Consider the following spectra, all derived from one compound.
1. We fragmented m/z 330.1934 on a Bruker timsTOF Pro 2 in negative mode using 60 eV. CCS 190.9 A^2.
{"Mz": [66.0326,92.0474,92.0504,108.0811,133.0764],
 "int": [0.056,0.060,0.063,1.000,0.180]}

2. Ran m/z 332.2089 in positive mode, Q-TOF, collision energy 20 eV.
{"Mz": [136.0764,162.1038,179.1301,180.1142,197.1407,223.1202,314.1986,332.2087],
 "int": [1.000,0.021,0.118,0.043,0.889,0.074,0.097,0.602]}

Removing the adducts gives 331.2007 from 330.1934 as [M-H]-, 331.2016 from 332.2089 as [M+H]+.
Write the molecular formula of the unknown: C17H25N5O2
Interpreted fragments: from the [M+H]+ precursor, 314.1986 C17H24N5O+; 223.1202 C10H15N4O2+; 197.1407 C9H17N4O+; 179.1301 C9H15N4+; 136.0764 C8H10NO+
Identify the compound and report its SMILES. CC(C)c1[nH]ccc1C(=O)NCC1CC(c2nncn2C)CC1O
